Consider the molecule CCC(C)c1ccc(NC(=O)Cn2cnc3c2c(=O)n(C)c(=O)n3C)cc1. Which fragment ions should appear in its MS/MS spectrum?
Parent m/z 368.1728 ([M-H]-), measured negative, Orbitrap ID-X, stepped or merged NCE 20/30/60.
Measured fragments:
179.0571|999
368.1711|923
136.0513|512
164.0339|270
193.0726|113
122.0359|82
79.0301|22
